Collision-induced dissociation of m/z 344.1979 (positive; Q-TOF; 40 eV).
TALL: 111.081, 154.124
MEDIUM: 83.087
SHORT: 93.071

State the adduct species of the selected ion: [M+H]+. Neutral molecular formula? C19H25N3O3. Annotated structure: Cc1ccc(-c2noc(CN3CCC4(CCCOC4)C3)n2)cc1OC.
